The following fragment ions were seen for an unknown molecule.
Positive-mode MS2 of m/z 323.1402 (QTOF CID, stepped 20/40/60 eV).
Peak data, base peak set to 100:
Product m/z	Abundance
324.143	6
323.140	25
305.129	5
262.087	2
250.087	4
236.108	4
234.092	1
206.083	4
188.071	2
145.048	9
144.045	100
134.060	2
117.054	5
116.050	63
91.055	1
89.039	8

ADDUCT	[M+H]+
FORMULA	C19H18N2O3
SMILES	c1cc(C(=O)N2CCOC(c3cccc(O)c3)C2)c2cc[nH]c2c1
